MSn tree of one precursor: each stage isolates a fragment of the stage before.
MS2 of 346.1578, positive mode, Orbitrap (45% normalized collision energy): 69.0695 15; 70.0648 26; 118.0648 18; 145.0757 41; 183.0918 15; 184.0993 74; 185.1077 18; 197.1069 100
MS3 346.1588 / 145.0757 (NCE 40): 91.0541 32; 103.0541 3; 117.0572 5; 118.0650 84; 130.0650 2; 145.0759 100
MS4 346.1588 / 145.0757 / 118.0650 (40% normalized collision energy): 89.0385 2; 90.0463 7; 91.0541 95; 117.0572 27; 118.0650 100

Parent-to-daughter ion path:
C18H24N3O2S+, minus C9H15NO2S gives C9H9N2+, minus CHN gives C8H8N+
ADDUCT	[M+H]+
FORMULA	C18H23N3O2S
SMILES	O=S(=O)(CCC1CC1)N1CCCC1c1ncc(-c2ccccc2)[nH]1
